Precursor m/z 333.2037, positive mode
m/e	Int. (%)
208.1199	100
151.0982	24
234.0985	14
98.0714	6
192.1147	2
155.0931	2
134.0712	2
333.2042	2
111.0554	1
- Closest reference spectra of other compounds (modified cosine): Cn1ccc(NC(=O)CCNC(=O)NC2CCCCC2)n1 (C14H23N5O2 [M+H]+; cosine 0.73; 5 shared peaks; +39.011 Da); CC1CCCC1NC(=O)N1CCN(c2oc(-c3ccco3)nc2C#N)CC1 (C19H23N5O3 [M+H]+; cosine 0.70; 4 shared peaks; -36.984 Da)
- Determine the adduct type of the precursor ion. [M+H]+
- Possible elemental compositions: C16H24N6O2 (+1.1 ppm), C13H25FN6O3 (-2.4 ppm), C13H28ClF3N4 (+2.9 ppm), C15H28N2O6 (+5.1 ppm), C18H33ClOS (+7.1 ppm); 26 CHNOPSFCl formulas within 10 ppm
- Give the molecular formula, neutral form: C16H24N6O2
- Which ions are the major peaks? 234.0985 C10H12N5O2+, 208.1199 C9H14N5O+, 151.0982 C7H11N4+, 98.0714 C4H8N3+
- Moieties: amide, nitrile, urea, pyrazole
- SMILES: Cc1cc(NC(=O)CNC(=O)NC2CCCCC2)n(CCC#N)n1
- MS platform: Bruker timsTOF Pro 2
- CE: 20 eV
- Collision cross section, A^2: 186.7
